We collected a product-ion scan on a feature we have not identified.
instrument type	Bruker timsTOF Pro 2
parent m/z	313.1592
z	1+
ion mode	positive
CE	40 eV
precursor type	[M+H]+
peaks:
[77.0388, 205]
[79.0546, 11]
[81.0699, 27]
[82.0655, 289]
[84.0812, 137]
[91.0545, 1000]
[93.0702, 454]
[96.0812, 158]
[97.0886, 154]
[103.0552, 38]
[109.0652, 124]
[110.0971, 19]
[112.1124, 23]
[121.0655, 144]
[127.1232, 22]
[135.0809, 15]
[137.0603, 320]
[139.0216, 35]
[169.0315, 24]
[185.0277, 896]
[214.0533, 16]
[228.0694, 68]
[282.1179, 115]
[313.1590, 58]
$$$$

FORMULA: C15H24N2O3S
SMILES: CNCC1CCCN(S(=O)(=O)c2cc(C)ccc2OC)C1
